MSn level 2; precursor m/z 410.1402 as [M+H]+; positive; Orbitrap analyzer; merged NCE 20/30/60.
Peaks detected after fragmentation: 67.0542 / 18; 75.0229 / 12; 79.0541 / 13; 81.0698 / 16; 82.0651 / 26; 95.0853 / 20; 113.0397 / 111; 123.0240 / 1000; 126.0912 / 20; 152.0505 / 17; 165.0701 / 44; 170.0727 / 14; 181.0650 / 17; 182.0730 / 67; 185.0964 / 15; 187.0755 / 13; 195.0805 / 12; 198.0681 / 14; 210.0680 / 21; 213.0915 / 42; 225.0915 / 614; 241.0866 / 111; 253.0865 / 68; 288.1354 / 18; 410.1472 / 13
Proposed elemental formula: C23H20FNO5. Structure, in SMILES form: COc1ccc2cc(OCC3(C(=O)O)CN(C(=O)c4ccc(F)cc4)C3)ccc2c1.
